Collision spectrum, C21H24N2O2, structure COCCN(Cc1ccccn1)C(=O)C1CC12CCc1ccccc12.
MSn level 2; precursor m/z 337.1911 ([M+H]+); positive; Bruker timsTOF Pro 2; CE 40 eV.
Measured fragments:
+++ [>30%]	92.050 / 128.063 / 129.070 / 135.092 / 143.086 / 153.070 / 167.118 / 171.081
++ [5-30%]	115.055 / 118.066 / 127.055 / 152.063
+ [<5%]	80.050 / 94.065 / 106.066 / 107.061 / 107.073 / 141.071
CCS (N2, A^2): 179.2
